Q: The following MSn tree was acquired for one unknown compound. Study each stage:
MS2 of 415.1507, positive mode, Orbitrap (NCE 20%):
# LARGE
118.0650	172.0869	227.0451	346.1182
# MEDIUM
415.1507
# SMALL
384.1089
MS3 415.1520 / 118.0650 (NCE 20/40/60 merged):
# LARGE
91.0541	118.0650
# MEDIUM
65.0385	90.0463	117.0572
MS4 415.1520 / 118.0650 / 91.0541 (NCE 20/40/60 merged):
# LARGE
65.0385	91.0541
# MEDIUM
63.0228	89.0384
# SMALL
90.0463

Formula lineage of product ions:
C22H19N6O3+, minus C14H11N5O3 gives C8H8N+, minus CHN gives C7H7+
Q: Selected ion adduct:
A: [M+H]+
Q: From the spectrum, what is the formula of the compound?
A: C22H18N6O3
Q: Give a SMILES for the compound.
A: Cc1noc2nc(-c3ccco3)cc(C(=O)NCc3ccccc3Cn3cncn3)c12
